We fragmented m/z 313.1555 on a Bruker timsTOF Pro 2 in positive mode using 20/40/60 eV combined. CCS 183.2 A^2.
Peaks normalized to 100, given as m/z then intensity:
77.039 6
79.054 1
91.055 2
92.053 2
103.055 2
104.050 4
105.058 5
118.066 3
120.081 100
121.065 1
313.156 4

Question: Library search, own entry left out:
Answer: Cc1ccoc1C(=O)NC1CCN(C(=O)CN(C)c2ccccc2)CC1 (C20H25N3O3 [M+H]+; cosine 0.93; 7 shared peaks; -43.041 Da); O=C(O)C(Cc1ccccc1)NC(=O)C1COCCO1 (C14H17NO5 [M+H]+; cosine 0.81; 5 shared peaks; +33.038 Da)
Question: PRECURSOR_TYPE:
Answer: [M+H]+
Question: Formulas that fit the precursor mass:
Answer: C18H20N2O3 (+2.7 ppm), C13H20F4N2O2 (+6.8 ppm), C11H17FN8O2 (+7.6 ppm); 36 CHNOPSFCl formulas within 10 ppm
Question: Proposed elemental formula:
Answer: C18H20N2O3
Question: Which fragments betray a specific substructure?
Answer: 77.039 = phenyl
Question: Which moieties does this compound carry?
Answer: ester, amide, methoxy, aniline nitrogen, benzene ring
Question: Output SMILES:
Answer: COC(=O)c1ccc(CNC(=O)CN(C)c2ccccc2)cc1
